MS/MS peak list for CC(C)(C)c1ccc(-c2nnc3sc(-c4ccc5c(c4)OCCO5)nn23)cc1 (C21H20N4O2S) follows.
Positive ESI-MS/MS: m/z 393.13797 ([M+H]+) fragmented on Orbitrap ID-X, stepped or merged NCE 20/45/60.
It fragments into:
30-100% at m/z 175.05033, 393.13792 [C21H21N4O2S+].
5-30% at m/z 110.05992, 119.06024, 147.05516, 160.11200.
0-5% at m/z 92.04928, 95.04899 [C6H7O+], 149.03446, 157.03946, 179.01616, 337.07501 [C17H13N4O2S+].
